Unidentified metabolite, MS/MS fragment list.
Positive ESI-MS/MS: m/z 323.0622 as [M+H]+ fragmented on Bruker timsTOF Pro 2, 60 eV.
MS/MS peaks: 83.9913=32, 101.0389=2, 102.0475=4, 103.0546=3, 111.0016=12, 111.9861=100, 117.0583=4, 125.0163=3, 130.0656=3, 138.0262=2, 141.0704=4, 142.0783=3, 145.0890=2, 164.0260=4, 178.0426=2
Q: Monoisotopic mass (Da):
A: 322.0543
Q: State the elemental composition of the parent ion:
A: C15H16ClN2O2S+
Q: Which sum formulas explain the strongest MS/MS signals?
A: 111.9861 C4H2NOS+, 111.0016 C4H3N2S+, 83.9913 C3H2NS+
Q: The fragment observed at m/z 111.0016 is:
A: C4H3N2S+
Q: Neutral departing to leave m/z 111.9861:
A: C11H14ClNO
Q: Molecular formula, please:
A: C15H15ClN2O2S
Q: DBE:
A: 9
Q: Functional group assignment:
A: amide; benzene ring; morpholine; thiazole; aryl chloride
Q: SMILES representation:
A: CC1COC(c2cccc(Cl)c2)CN1C(=O)c1cscn1
